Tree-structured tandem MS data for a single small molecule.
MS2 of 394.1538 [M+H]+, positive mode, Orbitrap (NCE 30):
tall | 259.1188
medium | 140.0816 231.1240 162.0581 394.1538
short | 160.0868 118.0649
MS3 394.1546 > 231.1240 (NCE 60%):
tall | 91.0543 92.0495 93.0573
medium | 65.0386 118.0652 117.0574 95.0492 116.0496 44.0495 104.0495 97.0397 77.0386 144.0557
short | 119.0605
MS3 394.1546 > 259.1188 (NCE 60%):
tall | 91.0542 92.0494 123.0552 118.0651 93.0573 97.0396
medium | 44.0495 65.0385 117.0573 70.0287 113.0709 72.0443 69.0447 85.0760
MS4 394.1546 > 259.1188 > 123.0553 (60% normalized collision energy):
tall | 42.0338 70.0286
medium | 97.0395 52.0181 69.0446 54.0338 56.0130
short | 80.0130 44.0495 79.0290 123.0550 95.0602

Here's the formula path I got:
C17H24N5O4S+ -(C5H9NO3S)-> C12H15N4O+
C17H24N5O4S+ -(C4H9NO2S)-> C13H15N4O2+ -(C7H8N2O)-> C6H7N2O+
Q: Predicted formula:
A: C17H23N5O4S
Q: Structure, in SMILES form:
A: C1CS(=O)(=O)CCN1CCNC(=O)C1=NC(C)C(=O)N(c2ccccc2)N1
